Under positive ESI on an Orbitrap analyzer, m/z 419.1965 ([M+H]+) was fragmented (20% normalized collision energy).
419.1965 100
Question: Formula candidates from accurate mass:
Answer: C25H26N2O4 (-0.1 ppm), C15H30ClF3N6S (-0.3 ppm), C22H30ClF3O2 (+1.4 ppm), C19H37Cl2FO2S (+4.0 ppm); 68 CHNOPSFCl formulas within 5 ppm
Question: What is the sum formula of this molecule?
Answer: C25H26N2O4
